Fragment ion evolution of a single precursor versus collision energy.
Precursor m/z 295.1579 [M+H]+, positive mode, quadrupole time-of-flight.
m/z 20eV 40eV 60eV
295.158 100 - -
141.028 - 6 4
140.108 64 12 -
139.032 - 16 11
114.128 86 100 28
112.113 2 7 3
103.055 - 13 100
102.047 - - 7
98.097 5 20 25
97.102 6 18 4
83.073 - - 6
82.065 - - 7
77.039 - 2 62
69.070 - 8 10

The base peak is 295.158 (C16H24ClN2O+) when the collision energy is low and 103.055 (C8H7+) when it is high.
Product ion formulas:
140.108 C8H14NO+, 139.032 C8H8Cl+, 114.128 C7H16N+, 103.055 C8H7+, 98.097 C6H12N+, 97.102 C7H13+, 77.039 C6H5+
Provide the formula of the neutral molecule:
C16H23ClN2O
Which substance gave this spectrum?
N-[2-(3-chlorophenyl)ethyl]-3,4-dimethylpiperidine-1-carboxamide
Can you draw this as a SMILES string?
CC1CCN(C(=O)NCCc2cccc(Cl)c2)CC1C
